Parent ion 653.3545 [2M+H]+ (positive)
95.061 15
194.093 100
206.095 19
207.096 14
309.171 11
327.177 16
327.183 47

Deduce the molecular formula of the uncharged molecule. C18H22N4O2. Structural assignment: CCc1ccc(N2CC(C(=O)NCCc3ncc[nH]3)CC2=O)cc1. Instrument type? Bruker timsTOF Pro 2. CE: 60 eV. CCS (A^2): 238.3.
